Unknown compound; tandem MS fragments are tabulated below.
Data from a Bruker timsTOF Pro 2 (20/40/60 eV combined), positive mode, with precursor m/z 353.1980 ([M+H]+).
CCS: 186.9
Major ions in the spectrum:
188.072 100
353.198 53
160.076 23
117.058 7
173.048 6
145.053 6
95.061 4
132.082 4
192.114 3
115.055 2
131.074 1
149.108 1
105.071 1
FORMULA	C20H24N4O2
SMILES	Cn1cc(CC2CCN(C(=O)c3ccc4c(c3)C(C)(C)C(=O)N4)C2)cn1
